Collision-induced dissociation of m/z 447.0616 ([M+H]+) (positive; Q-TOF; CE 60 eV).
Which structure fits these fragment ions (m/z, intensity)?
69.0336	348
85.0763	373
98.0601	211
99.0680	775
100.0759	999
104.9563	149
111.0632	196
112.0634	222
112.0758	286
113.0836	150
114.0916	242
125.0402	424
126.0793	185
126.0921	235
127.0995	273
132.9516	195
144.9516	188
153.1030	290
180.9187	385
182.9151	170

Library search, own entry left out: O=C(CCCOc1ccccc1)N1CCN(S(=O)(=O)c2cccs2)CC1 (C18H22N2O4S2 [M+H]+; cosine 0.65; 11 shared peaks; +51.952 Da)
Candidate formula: C18H20ClFN2O4S2
What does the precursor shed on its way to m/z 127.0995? C11H8ClFNO3S2
Deduced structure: O=C(CCCOc1ccc(F)cc1)N1CCN(S(=O)(=O)c2ccc(Cl)s2)CC1
